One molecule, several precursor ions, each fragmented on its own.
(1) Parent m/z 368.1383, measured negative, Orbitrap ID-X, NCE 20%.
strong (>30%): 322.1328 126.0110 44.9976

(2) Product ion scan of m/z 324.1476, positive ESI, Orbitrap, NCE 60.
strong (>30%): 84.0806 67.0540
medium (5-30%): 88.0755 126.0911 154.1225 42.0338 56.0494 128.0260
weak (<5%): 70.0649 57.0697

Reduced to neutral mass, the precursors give 323.1401 from 368.1383 as [M+HCOO]-; 323.1403 from 324.1476 as [M+H]+.
Question: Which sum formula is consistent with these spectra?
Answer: C16H22ClN3O2
Question: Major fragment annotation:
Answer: from the [M+H]+ precursor, 154.1225 C9H16NO+, 126.0911 C7H12NO+, 88.0755 C4H10NO+, 84.0806 C5H10N+, 67.0540 C5H7+
Question: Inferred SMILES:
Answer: O=C(NCC1(N2CCOCC2)CCC1)Nc1ccccc1Cl
